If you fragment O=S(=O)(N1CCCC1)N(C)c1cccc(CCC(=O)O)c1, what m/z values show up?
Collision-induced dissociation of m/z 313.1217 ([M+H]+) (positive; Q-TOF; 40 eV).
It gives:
strong (>30%):
118.0656 [C8H8N+] 124.0761 132.0811 [C9H10N+] 134.0967 [C9H12N+] 136.0760 [C8H10NO+] 160.0760 [C10H10NO+] 161.0833 [C10H11NO+] 179.0945 [C10H13NO2+]
medium (5-30%):
72.0812 [C4H10N+] 91.0544 [C7H7+] 108.0813 [C7H10N+] 109.0526 117.0578 [C8H7N+] 120.0806 [C8H10N+] 178.0868 [C10H12NO2+] 189.1390
CCS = 162.9
